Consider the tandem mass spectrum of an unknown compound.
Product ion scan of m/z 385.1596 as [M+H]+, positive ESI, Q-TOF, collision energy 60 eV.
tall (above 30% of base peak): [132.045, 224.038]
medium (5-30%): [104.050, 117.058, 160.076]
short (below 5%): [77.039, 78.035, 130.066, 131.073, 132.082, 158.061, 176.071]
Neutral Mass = 384.1508
Precursor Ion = C21H25N2O3S+
Fragments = 224.038 C10H10NO3S+; 132.045 C8H6NO+; 104.050 C7H6N+
Diagnostic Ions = 77.039 = phenyl
Formula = C21H24N2O3S
Rdbe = 11
Groups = amide; aniline nitrogen; sulfonamide; benzene ring
Smiles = CCc1cccc2c1N(C(=O)c1ccc(N3CCCS3(=O)=O)cc1)CCC2
